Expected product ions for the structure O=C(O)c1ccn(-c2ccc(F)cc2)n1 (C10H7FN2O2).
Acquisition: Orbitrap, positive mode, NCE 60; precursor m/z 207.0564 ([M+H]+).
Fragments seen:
strong (>30%): 134.0399 107.0290 160.0431 [C9H5FN2+]
medium (5-30%): 152.0505 207.0567 [C10H8FN2O2+] 114.0336 113.0395 123.0351
